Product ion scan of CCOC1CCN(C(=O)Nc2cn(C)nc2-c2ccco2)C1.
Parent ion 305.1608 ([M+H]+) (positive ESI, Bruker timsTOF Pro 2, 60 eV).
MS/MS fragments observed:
- 70.0653  35
- 92.0502  18
- 93.0452  100
- 107.0606  23
- 119.0607  27
- 121.0406  50
- 134.0725  23
- 135.0559  45
